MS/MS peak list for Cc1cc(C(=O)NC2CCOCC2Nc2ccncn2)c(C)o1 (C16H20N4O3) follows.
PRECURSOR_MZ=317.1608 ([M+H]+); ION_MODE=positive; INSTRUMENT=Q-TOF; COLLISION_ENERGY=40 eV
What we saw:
83.0494 5 C5H7O+, 96.0560 15 C4H6N3+, 108.0562 12 C5H6N3+, 122.0716 4 C6H8N3+, 123.0447 100 C7H7O2+, 148.0875 5 C8H10N3+, 150.0667 9 C7H8N3O+, 178.0982 24 C9H12N3O+
Collision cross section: 181.8
